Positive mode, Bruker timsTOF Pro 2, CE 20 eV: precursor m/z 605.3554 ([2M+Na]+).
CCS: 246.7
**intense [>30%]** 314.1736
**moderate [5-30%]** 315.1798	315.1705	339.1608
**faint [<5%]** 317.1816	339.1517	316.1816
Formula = C17H25NO3
Fragments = 314.1736 C17H25NNaO3+
